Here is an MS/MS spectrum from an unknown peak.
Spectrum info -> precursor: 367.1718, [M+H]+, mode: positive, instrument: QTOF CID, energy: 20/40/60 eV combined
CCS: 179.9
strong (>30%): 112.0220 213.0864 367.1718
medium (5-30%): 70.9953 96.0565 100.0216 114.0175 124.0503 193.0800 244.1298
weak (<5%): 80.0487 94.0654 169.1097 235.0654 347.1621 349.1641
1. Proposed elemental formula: C16H23FN6OS
2. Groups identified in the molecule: amide; tertiary amine; pyrrolidine; thiazole
3. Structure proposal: Cc1nc(CN2CC(F)CC2CN(C)C(=O)CCc2nnc[nH]2)cs1
